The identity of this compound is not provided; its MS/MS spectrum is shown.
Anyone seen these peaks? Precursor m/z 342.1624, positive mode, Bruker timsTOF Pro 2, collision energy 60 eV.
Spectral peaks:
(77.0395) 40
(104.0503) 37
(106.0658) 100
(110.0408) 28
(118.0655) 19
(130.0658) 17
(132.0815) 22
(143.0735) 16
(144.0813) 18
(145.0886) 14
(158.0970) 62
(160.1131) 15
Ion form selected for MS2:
[M+H]+
Write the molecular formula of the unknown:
C19H20FN3O2
SMILES:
O=C(NCC1CCN(c2ccccc2)C1)C(=O)Nc1ccc(F)cc1
